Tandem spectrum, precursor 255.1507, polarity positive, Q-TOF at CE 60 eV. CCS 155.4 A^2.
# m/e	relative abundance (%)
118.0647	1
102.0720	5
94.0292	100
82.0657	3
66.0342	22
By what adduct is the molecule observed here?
[M+H]+
Which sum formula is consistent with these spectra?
C13H19FN2O2
Looking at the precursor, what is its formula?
C13H20FN2O2+
Write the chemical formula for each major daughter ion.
102.0720 C5H9FN+; 94.0292 C5H4NO+; 82.0657 C5H8N+; 66.0342 C4H4N+
Ring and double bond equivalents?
5
Top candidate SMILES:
CC(C)n1cccc1C(=O)N1CC(F)CC1CO
